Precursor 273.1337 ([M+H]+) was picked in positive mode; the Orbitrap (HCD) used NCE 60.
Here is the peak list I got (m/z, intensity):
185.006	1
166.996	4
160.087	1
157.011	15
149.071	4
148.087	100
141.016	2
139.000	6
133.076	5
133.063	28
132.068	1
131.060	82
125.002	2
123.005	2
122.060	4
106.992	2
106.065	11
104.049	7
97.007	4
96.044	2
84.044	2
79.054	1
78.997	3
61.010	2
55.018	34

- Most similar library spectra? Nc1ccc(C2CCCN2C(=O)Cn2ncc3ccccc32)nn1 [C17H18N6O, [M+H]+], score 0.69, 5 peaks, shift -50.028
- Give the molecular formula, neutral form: C14H16N4O2
- Note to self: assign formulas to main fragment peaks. 148.087 C8H10N3+, 133.063 C7H7N3+, 106.065 C7H8N+, 104.049 C7H6N+, 55.018 C3H3O+
- Molecular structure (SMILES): CCc1cccnc1-c1noc(C2CN(C(C)=O)C2)n1
